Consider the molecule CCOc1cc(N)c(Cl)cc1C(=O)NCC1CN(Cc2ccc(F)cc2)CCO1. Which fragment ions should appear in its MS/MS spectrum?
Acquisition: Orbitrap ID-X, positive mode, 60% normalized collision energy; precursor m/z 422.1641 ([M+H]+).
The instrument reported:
{109.0446/191;114.0104/48;135.0678/204;142.0054/55;162.0550/44;170.0005/1000;170.0367/447;180.0213/69;198.0319/342}
